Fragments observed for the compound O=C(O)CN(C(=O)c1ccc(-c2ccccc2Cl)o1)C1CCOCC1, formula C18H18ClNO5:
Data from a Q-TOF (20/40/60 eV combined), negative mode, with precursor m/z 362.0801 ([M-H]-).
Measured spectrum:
**STRONG (over 30%)** 177.0113 [C10H6ClO-], 318.0900 [C17H17ClNO3-], 362.0794 [C18H17ClNO5-]
**MEDIUM (5 to 30%)** 206.0822 [C11H12NO3-]
**WEAK (up to 5%)** 128.0718 [C6H10NO2-], 135.0008, 191.0269, 290.0946 [C16H17ClNO2-]
CCS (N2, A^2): 196.6
